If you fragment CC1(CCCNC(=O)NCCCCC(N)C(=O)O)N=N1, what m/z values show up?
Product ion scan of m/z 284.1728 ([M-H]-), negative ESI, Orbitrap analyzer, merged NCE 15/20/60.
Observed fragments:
m/z = 145.098; 284.172; 171.077; 41.998; 127.087; 128.071
INTENSITY = 100; 17; 10; 10; 7; 4
assignment = C6H13N2O2-; C12H22N5O3-; C7H11N2O3-; CNO-; C6H11N2O-; C6H10NO2-
